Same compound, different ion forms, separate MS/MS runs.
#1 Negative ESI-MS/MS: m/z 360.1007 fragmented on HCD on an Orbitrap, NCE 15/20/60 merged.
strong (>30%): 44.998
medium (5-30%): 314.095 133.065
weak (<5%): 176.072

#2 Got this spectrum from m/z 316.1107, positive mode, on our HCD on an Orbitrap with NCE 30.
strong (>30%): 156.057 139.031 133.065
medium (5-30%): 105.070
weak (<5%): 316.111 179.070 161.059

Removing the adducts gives 315.1025 from 360.1007 as [M+HCOO]-, 315.1034 from 316.1107 as [M+H]+.
What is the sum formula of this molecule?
C18H18ClNO2
Fragmentation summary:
from the [M+HCOO]- precursor, 314.095 C18H17ClNO2-, 133.065 C9H9O-
Please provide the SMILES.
O=C(NCCc1cccc(Cl)c1)C1COc2ccccc2C1
